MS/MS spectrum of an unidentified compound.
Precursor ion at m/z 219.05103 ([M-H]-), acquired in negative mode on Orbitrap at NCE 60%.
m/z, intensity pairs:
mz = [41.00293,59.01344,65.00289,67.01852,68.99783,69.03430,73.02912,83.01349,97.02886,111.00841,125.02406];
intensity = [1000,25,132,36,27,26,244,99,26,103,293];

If [M-H]- is correct, the neutral compound is 219.05103 + 1.0073 = 220.0583 Da.
Neutral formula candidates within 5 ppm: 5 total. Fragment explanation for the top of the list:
C8H12O7 0.0 ppm, 100%
C9H11ClF2N2 +1.9 ppm, 0%
C5H12F3N2O2P -2.5 ppm, 64%
C6H12ClF3N2O -3.3 ppm, 0%
C9H16O2S2 -3.9 ppm, 80%
m/z 125.02406 unexplained by C9H16O2S2; explained by C8H12O7 as C6H5O3-.
Preferred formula C8H12O7 -- 0.0 ppm, RDBE 3, strongest fragment support.
Here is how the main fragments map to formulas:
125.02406 C6H5O3-, loss of C2H6O4
111.00841 C5H3O3-, loss of C3H8O4
83.01349 C4H3O2-, loss of C4H8O5
73.02912 C3H5O2-, loss of C5H6O5
67.01852 C4H3O-, loss of C4H8O6
65.00289 C4HO-, loss of C4H10O6
41.00293 C2HO-, loss of C6H10O6
Portions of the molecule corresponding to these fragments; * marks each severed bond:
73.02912 *CC(=O)OC
Everything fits dimethyl, C8H12O7, SMILES COC(=O)CC(O)(CC(=O)O)C(=O)OC.
